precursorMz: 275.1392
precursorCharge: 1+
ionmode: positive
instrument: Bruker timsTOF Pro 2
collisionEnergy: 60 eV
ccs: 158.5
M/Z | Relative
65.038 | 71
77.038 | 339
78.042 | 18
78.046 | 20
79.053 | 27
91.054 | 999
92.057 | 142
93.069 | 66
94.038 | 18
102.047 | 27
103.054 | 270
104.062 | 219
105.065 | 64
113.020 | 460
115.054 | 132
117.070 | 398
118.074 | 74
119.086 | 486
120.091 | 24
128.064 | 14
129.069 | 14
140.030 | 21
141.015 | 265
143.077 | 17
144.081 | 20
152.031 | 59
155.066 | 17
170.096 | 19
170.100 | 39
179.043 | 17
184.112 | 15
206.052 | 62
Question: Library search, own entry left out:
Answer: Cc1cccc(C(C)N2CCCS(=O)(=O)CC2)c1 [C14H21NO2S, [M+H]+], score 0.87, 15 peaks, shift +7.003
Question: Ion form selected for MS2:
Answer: [M+H]+
Question: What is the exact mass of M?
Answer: 274.1317
Question: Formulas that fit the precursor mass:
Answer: C15H18N2O3 (+0.7 ppm), C11H22F3O2P (+3.5 ppm), C9H19N6O2P (+4.4 ppm); 19 CHNOPSFCl formulas within 10 ppm
Question: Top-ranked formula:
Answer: C15H18N2O3
Question: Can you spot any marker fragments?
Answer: 91.054 = benzyl/tropylium, 77.038 = phenyl
Question: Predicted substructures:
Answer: amide, imide, benzene ring
Question: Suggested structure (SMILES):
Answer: C1(CC(=O)NCCc2cccc(C)c2)CC(=O)NC1=O
